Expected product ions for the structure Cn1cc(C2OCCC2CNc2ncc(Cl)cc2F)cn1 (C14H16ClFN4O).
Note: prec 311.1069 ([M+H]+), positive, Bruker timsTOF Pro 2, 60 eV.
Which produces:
dominant (>30%) | 159.012	129.986	121.076
intermediate (5-30%) | 111.995	95.061	122.084	109.979	94.066
